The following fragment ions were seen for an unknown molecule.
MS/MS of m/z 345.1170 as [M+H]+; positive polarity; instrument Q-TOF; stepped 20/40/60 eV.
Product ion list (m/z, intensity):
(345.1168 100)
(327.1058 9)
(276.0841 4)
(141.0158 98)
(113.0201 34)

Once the [M+H]+ adduct is accounted for, M = 345.1170 - 1.0073 = 344.1097 Da.
Elemental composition C17H14F2N4O2 (+3.6 ppm, RDBE 12), picked from 81 formulas within 10 ppm.
Taking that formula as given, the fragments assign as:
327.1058 C17H13F2N4O+, loss of water (H2O)
276.0841 C15H12F2NO2+, loss of C2H3N3
141.0158 C7H3F2O+, loss of C10H12N4O
113.0201 C6H3F2+, loss of C11H12N4O2
Portions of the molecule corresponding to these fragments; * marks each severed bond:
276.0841 *CCOc1cccc(NC(=O)c2cc(F)cc(F)c2)c1
141.0158 *C(=O)c1cc(F)cc(F)c1
113.0201 *c1cc(F)cc(F)c1
The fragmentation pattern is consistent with O=C(Nc1cccc(OCCn2cncn2)c1)c1cc(F)cc(F)c1, formula C17H14F2N4O2.
